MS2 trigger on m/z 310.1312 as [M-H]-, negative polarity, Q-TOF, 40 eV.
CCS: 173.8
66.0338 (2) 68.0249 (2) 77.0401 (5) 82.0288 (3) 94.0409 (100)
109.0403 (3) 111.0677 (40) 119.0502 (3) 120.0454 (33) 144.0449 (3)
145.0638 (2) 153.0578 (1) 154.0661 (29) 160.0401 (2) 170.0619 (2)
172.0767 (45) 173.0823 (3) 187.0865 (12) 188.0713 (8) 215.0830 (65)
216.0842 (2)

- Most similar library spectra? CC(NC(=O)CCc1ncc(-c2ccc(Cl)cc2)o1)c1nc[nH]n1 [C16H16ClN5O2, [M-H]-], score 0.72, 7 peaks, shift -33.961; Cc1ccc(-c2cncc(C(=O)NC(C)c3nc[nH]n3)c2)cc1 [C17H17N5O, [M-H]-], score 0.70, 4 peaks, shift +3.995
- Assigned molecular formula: C16H17N5O2
- Structure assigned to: 3-(5-phenyl-1,3-oxazol-2-yl)-N-[1-(1H-1,2,4-triazol-3-yl)ethyl]propanamide
- Report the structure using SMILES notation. CC(NC(=O)CCc1ncc(-c2ccccc2)o1)c1nc[nH]n1
